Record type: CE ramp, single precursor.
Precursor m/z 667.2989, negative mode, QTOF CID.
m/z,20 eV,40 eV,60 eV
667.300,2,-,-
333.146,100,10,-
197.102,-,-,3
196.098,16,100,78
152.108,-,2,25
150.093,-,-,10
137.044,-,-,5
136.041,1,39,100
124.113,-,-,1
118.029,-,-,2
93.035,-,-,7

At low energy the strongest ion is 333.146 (C17H21N2O5-), but at high energy 136.041 (C7H6NO2-) outgrows it.
What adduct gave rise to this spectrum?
[2M-H]-
What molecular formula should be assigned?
C17H22N2O5
Report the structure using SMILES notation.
CC1CCCN(C(=O)CCOc2ccc(C(N)=O)cc2)C1C(=O)O
Name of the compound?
1-[3-(4-carbamoylphenoxy)propanoyl]-3-methylpiperidine-2-carboxylic acid
